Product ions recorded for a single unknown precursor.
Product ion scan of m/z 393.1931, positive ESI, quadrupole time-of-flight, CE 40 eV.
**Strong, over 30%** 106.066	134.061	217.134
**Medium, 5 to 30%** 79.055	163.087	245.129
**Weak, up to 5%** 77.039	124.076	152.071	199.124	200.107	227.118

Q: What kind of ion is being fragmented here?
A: [M+H]+
Q: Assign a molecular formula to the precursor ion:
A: C22H25N4O3+
Q: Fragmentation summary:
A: 217.134 C13H17N2O+, 134.061 C8H8NO+, 106.066 C7H8N+
Q: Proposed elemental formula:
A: C22H24N4O3
Q: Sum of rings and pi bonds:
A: 13
Q: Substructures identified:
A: amide, methoxy, benzene ring, pyridine, piperidine
Q: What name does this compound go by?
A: 6-{4-[3-(2-methoxyphenyl)-1,2,4-oxadiazol-5-yl]piperidine-1-carbonyl}-2,3-dimethylpyridine
Q: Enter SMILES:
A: COc1ccccc1-c1noc(C2CCN(C(=O)c3ccc(C)c(C)n3)CC2)n1
